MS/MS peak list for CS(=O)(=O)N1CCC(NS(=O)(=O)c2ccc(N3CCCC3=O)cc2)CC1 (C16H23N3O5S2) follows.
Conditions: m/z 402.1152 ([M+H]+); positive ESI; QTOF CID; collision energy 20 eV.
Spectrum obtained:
m/z	intensidad	asignación
108.012	0.046	C2H6NO2S+
160.076	0.053	C10H10NO+
162.059	0.668	C6H12NO2S+
176.071	0.059
177.069	0.034	C6H13N2O2S+
224.038	1.000	C10H10NO3S+
241.065	0.234	C10H13N2O3S+
402.116	0.472	C16H24N3O5S2+
